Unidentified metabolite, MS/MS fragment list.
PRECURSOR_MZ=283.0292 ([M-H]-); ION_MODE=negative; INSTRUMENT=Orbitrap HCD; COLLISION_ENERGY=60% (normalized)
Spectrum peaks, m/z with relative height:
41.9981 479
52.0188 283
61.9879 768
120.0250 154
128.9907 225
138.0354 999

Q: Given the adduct [M-H]-, what is the neutral mass? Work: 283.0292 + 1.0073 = 284.0365 Da.
Elemental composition C12H10ClFN2O3 (+0.3 ppm, RDBE 8), picked from 28 formulas within 5 ppm.
Annotated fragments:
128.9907 C6H3ClF-, loss of C6H6N2O3
120.0250 C7H3FN-, loss of C5H6ClNO3
52.0188 C3H2N-, loss of C9H7ClFNO3
41.9981 CNO-, loss of C11H9ClFNO2; cyanate
Rough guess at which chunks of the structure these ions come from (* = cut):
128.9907 *c1ccc(F)cc1Cl
The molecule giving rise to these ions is O=C(O)C1=NN(Cc2ccc(F)cc2Cl)C(=O)CC1 (C12H10ClFN2O3).
